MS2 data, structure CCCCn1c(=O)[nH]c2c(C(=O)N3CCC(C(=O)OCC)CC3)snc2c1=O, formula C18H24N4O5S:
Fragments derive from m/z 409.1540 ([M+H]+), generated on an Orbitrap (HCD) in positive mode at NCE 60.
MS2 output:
213.992:1.00
84.080:0.87 (C5H10N+)
170.986:0.67
121.076:0.61
112.075:0.60 (C6H10NO+)
144.080:0.50
82.065:0.50 (C5H8N+)
158.117:0.40 (C8H16NO2+)
156.102:0.38 (C8H14NO2+)
173.107:0.36
195.981:0.33 (C6H2N3O3S+)
128.070:0.25 (C6H10NO2+)
110.060:0.19 (C6H8NO+)
183.092:0.18
328.096:0.17
118.065:0.17
80.049:0.13 (C5H6N+)
270.055:0.12
56.049:0.11 (C3H6N+)
